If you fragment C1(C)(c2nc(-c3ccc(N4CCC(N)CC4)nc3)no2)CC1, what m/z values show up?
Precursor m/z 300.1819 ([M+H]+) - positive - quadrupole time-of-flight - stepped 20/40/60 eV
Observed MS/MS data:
283.157 999 C16H19N4O+
229.109 960 C12H13N4O+
300.183 473 C16H22N5O+
148.051 315 C7H6N3O+
132.057 143
255.125 93 C14H15N4O+
174.068 86 C9H8N3O+
202.098 78 C11H12N3O+
131.052 58
158.072 55 C9H8N3+
186.103 51
119.024 48
